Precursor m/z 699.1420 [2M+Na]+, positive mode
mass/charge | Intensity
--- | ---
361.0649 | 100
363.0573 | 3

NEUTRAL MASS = 338.0759
FORMULA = C15H18N2O3S2
INSTRUMENT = Bruker timsTOF Pro 2
COLLISION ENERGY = 20 eV
CCS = 245.7
